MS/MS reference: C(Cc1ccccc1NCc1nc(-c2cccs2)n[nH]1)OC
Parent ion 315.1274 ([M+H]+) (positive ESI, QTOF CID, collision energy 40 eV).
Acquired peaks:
strong (>30%): 132.0813 [C9H10N+] 119.0732 [C8H9N+] 110.0063 152.0282 [C6H6N3S+]
medium (5-30%): 118.0655 [C8H8N+] 164.0284 [C7H6N3S+] 106.0654 [C7H8N+] 117.0579 [C8H7N+]
weak (<5%): 109.0112 105.0702 [C8H9+] 115.0542 [C9H7+] 283.1012 [C15H15N4S+]
Collision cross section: 175.6
